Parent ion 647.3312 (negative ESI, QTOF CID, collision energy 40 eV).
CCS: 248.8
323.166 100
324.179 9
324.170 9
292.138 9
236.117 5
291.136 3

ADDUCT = [2M-H]-
FORMULA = C17H20N6O
FRAGMENTS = 323.166 C17H19N6O-; 291.136 C16H15N6-; 236.117 C15H14N3-
GROUPS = methoxy; nitrile; pyridine; pyrrolidine
SMILES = COC1CN(c2nc3c(cc2C#N)CCCC3)CC1c1c[nH]nn1
